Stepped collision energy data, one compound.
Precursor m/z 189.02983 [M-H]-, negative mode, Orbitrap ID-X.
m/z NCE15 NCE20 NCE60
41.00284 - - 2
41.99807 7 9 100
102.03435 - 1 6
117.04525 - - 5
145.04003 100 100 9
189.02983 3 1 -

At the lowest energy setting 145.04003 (C8H5N2O-) is the base peak; at the highest, 41.99807 (CNO-) is.
fragments: 145.04003 C8H5N2O-; 41.99807 CNO-
formula: C9H6N2O3
smiles: O=C(O)c1n[nH]c(=O)c2ccccc12
